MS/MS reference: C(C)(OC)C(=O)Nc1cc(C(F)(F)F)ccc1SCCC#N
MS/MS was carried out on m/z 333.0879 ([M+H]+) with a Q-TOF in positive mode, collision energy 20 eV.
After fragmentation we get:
[247.052: 100 (C10H10F3N2S+); 273.067: 43 (C12H12F3N2S+); 333.089: 21 (C14H16F3N2O2S+); 230.025: 18 (C10H7F3NS+); 227.046: 16; 249.050: 8; 301.063: 4 (C13H12F3N2OS+); 194.026: 3]
Ion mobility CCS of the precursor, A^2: 169.0
